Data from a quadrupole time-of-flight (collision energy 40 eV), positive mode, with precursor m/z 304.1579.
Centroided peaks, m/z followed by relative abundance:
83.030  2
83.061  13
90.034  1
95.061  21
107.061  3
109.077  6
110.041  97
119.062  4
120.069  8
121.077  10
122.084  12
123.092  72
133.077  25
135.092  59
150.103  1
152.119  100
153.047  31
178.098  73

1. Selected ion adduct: [M+H]+
2. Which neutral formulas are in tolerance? C17H22ClN3 (+1.3 ppm), C15H18FN5O (+3.6 ppm), C14H26ClN3S (-9.8 ppm); 21 CHNOPSFCl formulas within 10 ppm
3. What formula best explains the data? C15H18FN5O
4. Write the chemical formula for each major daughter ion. 178.098 C9H12N3O+, 153.047 C7H6FN2O+, 135.092 C8H11N2+, 123.092 C7H11N2+, 121.077 C7H9N2+, 110.041 C6H5FN+, 107.061 C6H7N2+, 83.061 C4H7N2+
5. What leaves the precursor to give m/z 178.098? C6H7FN2
6. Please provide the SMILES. c1(CNC(=O)N2CCC(c3nccn3C)C2)ncccc1F
